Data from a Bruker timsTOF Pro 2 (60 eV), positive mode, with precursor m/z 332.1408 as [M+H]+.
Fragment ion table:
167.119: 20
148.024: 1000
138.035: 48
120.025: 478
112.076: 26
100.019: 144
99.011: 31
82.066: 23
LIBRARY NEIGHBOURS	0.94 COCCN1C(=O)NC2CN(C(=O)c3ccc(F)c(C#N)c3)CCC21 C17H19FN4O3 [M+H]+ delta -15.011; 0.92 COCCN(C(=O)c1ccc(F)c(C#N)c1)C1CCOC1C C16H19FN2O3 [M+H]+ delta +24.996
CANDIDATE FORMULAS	C17H18FN3O3 (+0.9 ppm), C14H22ClF4NO (+2.8 ppm), C9H22FN5O5S (+2.9 ppm); 54 CHNOPSFCl formulas within 10 ppm
FORMULA	C17H18FN3O3
FRAGMENTS	138.035 C7H5FNO+, 120.025 C7H3FN+, 100.019 C7H2N+, 99.011 C7HN+
SMILES	C12CCN(C(=O)c3ccc(F)c(C#N)c3)CC1N(C(C)=O)CCO2
